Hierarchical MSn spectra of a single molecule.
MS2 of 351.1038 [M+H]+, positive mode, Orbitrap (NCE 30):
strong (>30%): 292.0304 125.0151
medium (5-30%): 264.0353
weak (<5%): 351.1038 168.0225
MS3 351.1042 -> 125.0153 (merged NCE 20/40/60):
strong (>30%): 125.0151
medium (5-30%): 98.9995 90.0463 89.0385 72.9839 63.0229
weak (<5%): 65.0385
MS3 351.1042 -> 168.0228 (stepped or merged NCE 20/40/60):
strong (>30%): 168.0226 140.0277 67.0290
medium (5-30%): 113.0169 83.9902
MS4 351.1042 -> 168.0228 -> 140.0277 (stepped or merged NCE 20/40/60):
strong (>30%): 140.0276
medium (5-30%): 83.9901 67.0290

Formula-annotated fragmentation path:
C16H20ClN4OS+ -(C9H14N4OS)-> C7H6Cl+
C16H20ClN4OS+ -(C10H14ClN)-> C6H6N3OS+ -(CO)-> C5H6N3S+
Formula	C16H19ClN4OS
Class	Thioethers / Aryl thioethers
Smiles	O=C(CSc1cc(NCc2ccc(Cl)cc2)ncn1)NCCC
